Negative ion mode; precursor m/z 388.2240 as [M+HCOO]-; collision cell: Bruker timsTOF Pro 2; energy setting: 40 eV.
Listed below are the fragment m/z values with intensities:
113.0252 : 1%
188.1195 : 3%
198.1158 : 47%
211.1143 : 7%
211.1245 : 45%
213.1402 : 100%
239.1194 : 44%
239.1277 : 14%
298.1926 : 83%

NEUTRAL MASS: 343.2260
PRECURSOR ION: C21H30N3O4-
FRAGMENTS: 298.1926 C18H24N3O-; 239.1194 C15H15N2O-; 213.1402 C14H17N2-; 211.1245 C14H15N2-; 188.1195 C11H14N3-
FORMULA: C20H29N3O2
RDBE: 8
GROUPS: amide; alcohol; benzene ring; imidazole
SMILES: CCN(CC(C)O)C(=O)Cn1c(C2CCCCC2)nc2ccccc21
